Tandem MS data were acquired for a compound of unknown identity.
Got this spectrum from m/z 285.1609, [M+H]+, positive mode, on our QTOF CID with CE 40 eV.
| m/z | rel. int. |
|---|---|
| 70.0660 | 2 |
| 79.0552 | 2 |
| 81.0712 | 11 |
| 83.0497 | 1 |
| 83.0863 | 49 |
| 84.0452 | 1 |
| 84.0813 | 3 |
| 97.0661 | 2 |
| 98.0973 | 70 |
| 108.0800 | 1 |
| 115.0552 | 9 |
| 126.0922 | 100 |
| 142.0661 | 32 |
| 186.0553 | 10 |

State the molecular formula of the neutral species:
C17H20N2O2
Structure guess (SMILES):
Cc1ccc2cccc(OC(=O)N3CCCCCC3)c2n1
Can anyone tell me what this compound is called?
2-methylquinolin-8-yl azepane-1-carboxylate
